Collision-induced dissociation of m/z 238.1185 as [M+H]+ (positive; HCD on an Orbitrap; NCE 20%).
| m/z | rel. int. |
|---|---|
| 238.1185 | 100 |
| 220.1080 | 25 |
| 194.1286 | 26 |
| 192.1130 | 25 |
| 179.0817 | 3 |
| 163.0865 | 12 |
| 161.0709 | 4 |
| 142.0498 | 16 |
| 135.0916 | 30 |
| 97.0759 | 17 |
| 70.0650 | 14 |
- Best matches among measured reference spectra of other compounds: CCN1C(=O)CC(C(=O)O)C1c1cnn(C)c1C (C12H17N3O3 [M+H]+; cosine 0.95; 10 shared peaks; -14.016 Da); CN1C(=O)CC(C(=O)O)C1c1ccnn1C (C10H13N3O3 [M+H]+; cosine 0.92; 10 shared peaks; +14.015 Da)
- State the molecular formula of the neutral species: C11H15N3O3
- Which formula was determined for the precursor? C11H16N3O3+
- Formula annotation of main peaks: 194.1286 C10H16N3O+, 192.1130 C10H14N3O+, 135.0916 C8H11N2+
- Which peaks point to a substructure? 70.0650 = pyrrolinium (proline/pyrrolidine immonium)
- Structure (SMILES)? Cc1c(C2C(C(=O)O)CC(=O)N2C)cnn1C
